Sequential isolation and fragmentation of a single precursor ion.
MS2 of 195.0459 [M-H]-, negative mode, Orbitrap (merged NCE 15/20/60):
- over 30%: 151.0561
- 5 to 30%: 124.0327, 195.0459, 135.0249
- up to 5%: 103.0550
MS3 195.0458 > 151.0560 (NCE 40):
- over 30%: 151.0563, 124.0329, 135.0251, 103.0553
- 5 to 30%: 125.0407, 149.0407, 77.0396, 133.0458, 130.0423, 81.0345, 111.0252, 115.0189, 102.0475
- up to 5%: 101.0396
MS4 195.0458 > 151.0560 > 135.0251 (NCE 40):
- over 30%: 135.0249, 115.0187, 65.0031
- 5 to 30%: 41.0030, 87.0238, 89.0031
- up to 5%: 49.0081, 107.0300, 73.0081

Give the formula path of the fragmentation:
C10H8FO3- -(CO2)-> C9H8FO- -(CH4)-> C8H4FO-
1. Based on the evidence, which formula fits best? C10H9FO3
2. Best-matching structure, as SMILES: O=C(O)C1COc2ccc(F)cc2C1
